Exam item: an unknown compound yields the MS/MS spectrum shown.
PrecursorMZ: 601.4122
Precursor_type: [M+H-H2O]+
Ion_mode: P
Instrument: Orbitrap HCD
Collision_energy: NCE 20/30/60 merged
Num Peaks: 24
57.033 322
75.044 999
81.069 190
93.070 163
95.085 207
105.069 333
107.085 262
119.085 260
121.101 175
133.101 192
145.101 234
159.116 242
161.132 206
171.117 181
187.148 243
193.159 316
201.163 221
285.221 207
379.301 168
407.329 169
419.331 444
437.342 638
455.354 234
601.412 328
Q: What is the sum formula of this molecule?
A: C36H58O8
Q: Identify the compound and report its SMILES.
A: CC1OC(OC2CCC3(C)C(CCC4(C)C3C=CC35OCC6(CCC(C)(C)CC63)C(O)CC45C)C2(C)CO)C(O)C(O)C1O
Q: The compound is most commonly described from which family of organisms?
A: Apiaceae
